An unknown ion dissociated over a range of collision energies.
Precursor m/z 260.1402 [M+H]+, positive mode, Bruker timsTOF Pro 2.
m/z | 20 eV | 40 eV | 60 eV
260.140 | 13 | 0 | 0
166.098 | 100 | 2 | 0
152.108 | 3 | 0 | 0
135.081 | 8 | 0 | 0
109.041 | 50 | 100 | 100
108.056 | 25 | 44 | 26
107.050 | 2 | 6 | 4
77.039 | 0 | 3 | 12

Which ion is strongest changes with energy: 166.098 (C8H12N3O+) at the low end, 109.041 (C5H5N2O+) at the high end.
Q: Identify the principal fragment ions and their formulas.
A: 166.098 C8H12N3O+; 109.041 C5H5N2O+; 108.056 C5H6N3+; 77.039 C6H5+
Q: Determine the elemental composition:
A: C14H17N3O2
Q: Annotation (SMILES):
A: Cc1cc(C(=O)NC(C)COc2ccccc2)[nH]n1
